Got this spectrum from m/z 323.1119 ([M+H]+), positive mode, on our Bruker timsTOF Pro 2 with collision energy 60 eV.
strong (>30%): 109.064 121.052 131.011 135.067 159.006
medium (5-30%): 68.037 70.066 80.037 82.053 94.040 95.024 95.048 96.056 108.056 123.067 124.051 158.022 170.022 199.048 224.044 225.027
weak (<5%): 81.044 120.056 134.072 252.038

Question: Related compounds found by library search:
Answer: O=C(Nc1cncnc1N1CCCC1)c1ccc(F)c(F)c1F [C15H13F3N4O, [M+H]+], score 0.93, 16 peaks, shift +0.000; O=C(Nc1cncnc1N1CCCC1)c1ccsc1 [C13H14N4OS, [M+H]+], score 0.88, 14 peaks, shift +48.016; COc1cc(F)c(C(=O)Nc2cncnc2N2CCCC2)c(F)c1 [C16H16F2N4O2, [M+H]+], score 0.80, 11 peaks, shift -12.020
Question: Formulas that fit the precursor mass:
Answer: C14H20F2O4S (-1.3 ppm), C15H13F3N4O (+1.5 ppm), C17H14N4O3 (-6.1 ppm); 66 CHNOPSFCl formulas within 10 ppm
Question: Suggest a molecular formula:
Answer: C15H13F3N4O
Question: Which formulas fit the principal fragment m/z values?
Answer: 159.006 C7H2F3O+, 131.011 C6H2F3+, 94.040 C4H4N3+
Question: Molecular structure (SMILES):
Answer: O=C(Nc1cncnc1N1CCCC1)c1cc(F)c(F)cc1F
Question: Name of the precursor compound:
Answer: 2,4,5-trifluoro-N-[4-(pyrrolidin-1-yl)pyrimidin-5-yl]benzamide
